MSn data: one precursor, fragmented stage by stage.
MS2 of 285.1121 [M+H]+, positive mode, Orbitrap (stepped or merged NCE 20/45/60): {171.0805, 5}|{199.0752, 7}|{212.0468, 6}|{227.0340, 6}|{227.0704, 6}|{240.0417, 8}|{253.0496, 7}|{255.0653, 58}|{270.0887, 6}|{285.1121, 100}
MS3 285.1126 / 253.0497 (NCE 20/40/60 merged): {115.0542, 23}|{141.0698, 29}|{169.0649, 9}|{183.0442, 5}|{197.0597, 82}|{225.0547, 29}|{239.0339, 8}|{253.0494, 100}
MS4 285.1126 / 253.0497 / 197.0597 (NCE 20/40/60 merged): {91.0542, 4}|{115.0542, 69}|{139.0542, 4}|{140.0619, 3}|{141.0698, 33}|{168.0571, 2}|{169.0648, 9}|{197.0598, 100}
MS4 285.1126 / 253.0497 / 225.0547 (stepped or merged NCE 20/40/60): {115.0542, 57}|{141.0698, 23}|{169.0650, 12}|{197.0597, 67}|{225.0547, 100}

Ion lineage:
C17H17O4+, minus C2H8 gives C15H9O4+, minus C2O2 gives C13H9O2+
C17H17O4+, minus C2H8 gives C15H9O4+, minus CO gives C14H9O3+
formula	C17H16O4
class	Phenylpropanoids and polyketides > Coumarins and derivatives > Furanocoumarins
smiles	C(C)(C)(C=C)c1c2occc2c(OC)c2ccc(=O)oc12
name	Furopinnarin
reported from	Ruta pinnata
